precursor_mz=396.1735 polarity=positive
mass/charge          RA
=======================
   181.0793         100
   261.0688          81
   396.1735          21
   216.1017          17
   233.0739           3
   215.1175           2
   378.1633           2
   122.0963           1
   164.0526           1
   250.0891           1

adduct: [M+H]+
neutral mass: 395.1667
candidate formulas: C22H25N3O2S (-1.3 ppm), C17H28F2NO5P (-2.8 ppm), C11H28ClF2N7O2S (-4.9 ppm); 51 CHNOPSFCl formulas within 5 ppm
formula: C22H25N3O2S
precursor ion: C22H26N3O2S+
fragments: 261.0688 C13H13N2O2S+; 216.1017 C13H14NO2+; 181.0793 C9H13N2S+
rdbe: 12
smiles: N(C1=NC(=O)C(CC(=O)Nc2c(C)cc(C)cc2C)S1)c1ccc(C)c(C)c1
instrument: Orbitrap ID-X
collision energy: NCE 20%
